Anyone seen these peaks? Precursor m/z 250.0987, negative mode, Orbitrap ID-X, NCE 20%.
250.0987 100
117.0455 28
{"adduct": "[M-H]-", "formula": "C15H13N3O", "fragments": "117.0455 C7H5N2-", "smiles": "O=C(NCc1ccccc1)c1c[nH]c2ncccc12"}
